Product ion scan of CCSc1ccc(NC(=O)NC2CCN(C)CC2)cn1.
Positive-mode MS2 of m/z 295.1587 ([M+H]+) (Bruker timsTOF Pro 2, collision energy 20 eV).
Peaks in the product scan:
strong [above 30% of base peak]: m/z 115.123 [C6H15N2+], 181.043 [C8H9N2OS+]
medium [5-30%]: m/z 98.097 [C6H12N+], 295.160 [C14H23N4OS+]
weak [below 5%]: m/z 141.103 [C7H13N2O+]
